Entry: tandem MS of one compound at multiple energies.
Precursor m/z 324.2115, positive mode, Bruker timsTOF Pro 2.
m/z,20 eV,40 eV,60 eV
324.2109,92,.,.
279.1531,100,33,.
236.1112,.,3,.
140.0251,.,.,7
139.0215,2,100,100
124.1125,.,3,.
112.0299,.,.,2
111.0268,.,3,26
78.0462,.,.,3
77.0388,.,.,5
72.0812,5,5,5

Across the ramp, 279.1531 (C15H23N2OS+) is the base peak at the low end and 139.0215 (C7H7OS+) at the high end.
- Identify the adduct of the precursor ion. [M+H]+
- Fragment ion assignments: 279.1531 C15H23N2OS+; 139.0215 C7H7OS+; 111.0268 C6H7S+
- Assigned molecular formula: C17H29N3OS
- Proposed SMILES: c1(C)sc(C)cc1C(=O)NCC1CCN(CCN(C)C)CC1
